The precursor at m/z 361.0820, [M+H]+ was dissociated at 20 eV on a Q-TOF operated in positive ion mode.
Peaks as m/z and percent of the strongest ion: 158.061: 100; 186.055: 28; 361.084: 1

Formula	C18H14F2N2O2S
Fragments	186.055 C11H8NO2+
Groups	amide; lactam; thioether; benzene ring
Smiles	C=C1c2ccccc2C(=O)N1CC(=O)Nc1ccc(SC(F)F)cc1
Name	N-{4-[(difluoromethyl)sulfanyl]phenyl}-2-(1-methylidene-3-oxo-2,3-dihydro-1H-isoindol-2-yl)acetamide
